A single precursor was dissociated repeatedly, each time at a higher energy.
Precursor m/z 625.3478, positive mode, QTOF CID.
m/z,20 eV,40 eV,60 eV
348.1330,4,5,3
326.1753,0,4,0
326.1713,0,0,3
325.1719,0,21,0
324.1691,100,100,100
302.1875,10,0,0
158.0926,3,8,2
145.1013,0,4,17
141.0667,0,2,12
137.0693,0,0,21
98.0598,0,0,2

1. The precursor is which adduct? [2M+Na]+
2. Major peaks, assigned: 324.1691 C17H23N3NaO2+; 145.1013 C11H13+; 137.0693 C5H10N2NaO+
3. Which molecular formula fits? C17H23N3O2
4. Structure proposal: CC(NC(=O)N1CCC(C(N)=O)C1)c1ccc2c(c1)CCC2
